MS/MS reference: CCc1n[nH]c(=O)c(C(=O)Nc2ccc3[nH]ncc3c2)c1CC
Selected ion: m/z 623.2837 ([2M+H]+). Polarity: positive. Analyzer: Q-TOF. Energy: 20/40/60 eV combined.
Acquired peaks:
134.073[14%]
179.081[33%]
294.134[22%]
312.145[100%]
